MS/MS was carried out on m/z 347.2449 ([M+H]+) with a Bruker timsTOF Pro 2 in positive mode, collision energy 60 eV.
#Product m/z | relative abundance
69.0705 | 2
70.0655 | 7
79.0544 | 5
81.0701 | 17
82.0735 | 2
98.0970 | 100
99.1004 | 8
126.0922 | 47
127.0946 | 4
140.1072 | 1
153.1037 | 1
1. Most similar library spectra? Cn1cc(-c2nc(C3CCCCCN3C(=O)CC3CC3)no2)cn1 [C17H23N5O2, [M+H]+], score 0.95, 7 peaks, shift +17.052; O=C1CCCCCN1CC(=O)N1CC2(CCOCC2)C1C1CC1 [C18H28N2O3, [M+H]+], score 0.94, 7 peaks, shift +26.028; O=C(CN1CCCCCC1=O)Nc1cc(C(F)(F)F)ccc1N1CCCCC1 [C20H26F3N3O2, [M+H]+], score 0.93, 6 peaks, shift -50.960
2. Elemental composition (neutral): C19H30N4O2
3. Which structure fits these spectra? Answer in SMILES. CC(=O)NC(C(=O)N1CCCCC1Cn1cc(C)cn1)C1CCCC1
